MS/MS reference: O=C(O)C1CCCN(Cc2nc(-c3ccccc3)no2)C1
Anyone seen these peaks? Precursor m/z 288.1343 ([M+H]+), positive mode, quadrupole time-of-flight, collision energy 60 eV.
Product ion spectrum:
71.049; 3 | 81.034; 10 | 84.081; 14 | 94.065; 3 | 96.082; 14 | 99.045; 76 | 114.092; 13 | 124.076; 7 | 142.087; 100
Ion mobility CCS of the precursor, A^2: 169.5
